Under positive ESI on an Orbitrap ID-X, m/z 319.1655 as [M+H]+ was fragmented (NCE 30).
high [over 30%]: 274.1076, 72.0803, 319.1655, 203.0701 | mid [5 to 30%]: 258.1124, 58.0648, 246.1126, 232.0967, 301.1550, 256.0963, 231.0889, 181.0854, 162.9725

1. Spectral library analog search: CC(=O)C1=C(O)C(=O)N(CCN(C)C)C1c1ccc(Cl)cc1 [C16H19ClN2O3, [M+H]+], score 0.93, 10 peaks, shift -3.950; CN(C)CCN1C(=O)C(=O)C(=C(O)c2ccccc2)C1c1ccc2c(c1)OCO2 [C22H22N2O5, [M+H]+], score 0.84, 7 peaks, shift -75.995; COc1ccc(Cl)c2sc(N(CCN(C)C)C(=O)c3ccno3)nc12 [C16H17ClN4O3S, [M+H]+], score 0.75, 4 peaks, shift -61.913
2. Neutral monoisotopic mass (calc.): 318.1580
3. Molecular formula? C17H22N2O4
4. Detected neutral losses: H2O (water) to 301.1550, C2H7N (dimethylamine or ethylamine) to 274.1076
5. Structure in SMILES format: COc1ccccc1C1C(C(C)=O)=C(O)C(=O)N1CCN(C)C
6. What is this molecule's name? 4-acetyl-1-[2-(dimethylamino)ethyl]-3-hydroxy-5-(2-methoxyphenyl)-1,5-dihydro-2H-pyrrol-2-one
